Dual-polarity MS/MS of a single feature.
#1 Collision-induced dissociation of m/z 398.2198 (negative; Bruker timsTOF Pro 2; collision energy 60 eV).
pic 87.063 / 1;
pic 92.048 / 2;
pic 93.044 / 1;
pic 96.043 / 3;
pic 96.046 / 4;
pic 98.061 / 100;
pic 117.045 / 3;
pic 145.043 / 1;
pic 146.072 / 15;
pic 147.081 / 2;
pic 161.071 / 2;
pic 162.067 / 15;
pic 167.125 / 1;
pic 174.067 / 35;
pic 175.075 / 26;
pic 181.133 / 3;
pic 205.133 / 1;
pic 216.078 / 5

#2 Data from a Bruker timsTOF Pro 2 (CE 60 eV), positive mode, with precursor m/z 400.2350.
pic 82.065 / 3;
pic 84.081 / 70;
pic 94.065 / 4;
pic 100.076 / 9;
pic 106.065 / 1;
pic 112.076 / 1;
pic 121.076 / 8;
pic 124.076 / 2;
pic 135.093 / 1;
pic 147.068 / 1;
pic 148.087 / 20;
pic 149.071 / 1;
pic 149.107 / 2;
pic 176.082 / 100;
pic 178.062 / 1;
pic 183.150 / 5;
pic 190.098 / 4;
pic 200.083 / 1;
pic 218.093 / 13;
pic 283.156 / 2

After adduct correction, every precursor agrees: 399.2271 from 398.2198 as [M-H]-; 399.2277 from 400.2350 as [M+H]+.
{"formula": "C21H29N5O3", "fragments": "from the [M-H]- precursor, 216.078 C11H10N3O2-; 174.067 C9H8N3O-; 162.067 C8H8N3O-; 146.072 C8H8N3-; 98.061 C5H8NO-", "smiles": "Cc1nc2cc(O)nn2c(C)c1CCC(=O)N1CCCC(N2CCCCC2=O)C1"}
